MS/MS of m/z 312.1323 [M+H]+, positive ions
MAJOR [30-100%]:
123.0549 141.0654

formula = C15H16F3N3O
smiles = Cc1cc(C(=O)NCCc2ccc(C(F)(F)F)cc2)nn1C
instrument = Orbitrap ID-X
collision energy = NCE 30
